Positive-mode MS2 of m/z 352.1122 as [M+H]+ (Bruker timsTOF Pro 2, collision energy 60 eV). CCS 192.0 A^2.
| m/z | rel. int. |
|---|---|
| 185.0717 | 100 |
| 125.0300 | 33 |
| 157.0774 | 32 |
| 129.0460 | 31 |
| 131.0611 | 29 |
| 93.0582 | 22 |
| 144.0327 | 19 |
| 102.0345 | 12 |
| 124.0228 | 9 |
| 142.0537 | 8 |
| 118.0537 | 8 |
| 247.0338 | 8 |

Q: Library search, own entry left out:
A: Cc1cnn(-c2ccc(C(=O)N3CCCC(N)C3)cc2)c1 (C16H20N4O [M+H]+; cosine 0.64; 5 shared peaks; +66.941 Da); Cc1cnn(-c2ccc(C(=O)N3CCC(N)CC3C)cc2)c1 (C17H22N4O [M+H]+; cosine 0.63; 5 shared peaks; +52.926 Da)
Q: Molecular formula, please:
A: C19H17N3O2S
Q: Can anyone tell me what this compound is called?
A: N-(4-{[1-(4-cyanophenyl)-2-oxopyrrolidin-3-yl]sulfanyl}phenyl)acetamide
Q: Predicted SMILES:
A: c1cc(NC(C)=O)ccc1SC1CCN(c2ccc(C#N)cc2)C1=O
